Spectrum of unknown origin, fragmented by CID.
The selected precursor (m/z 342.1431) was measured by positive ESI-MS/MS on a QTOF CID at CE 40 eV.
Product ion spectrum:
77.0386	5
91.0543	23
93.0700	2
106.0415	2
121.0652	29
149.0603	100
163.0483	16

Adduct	[M+H]+
Neutral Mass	341.1351
Precursor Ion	C16H19F3N3O2+
Formula	C16H18F3N3O2
Smiles	COc1cc(C(=O)N(C)Cc2nccn2CC(F)(F)F)ccc1C
